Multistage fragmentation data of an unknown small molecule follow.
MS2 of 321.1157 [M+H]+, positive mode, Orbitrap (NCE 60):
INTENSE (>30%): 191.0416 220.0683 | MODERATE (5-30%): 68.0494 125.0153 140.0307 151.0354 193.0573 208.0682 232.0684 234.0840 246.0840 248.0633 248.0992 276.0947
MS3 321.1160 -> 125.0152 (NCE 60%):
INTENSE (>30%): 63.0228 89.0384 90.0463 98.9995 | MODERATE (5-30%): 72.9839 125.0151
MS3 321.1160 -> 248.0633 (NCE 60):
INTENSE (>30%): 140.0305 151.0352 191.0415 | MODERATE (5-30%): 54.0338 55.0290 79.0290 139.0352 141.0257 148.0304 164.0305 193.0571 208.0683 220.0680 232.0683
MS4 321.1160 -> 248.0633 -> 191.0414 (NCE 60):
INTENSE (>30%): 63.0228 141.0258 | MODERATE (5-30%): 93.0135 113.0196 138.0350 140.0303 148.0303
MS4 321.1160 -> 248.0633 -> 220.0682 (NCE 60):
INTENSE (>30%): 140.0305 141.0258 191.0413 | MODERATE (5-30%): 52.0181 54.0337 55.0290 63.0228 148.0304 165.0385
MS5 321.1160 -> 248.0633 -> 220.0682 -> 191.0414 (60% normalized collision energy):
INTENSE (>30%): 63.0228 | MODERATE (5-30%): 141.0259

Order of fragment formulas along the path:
C15H15F2N4O2+ -(C3H7NO)-> C12H8F2N3O+ -(C2H3NO)-> C10H5F2N2+
C15H15F2N4O2+ -(C3H7NO)-> C12H8F2N3O+ -(CO)-> C11H8F2N3+ -(CH3N)-> C10H5F2N2+
Formula: C15H14F2N4O2
Smiles: O=C(N)C1CN(c2ccc(-c3c(F)cccc3F)nn2)CCO1
